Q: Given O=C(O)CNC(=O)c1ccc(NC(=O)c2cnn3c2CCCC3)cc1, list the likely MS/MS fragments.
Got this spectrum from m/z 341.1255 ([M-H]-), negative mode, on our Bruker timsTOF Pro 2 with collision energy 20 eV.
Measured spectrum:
#mz;RelativeIntensity;assignment
341.1245;100;C17H17N4O4-
297.1354;71;C16H17N4O2-
295.1191;2;C16H15N4O2-
240.1136;17;C14H14N3O-
175.0510;3;C9H7N2O2-
149.0727;4;C8H9N2O-
121.0775;3;C7H9N2-
